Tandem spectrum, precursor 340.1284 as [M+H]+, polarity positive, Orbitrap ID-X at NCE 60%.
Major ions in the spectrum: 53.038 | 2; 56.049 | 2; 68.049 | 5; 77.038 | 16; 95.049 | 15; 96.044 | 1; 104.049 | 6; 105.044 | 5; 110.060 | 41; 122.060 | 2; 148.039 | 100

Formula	C18H17N3O4
Smiles	Cc1cc(OC2CN(C(=O)Cn3c(=O)oc4ccccc43)C2)ccn1
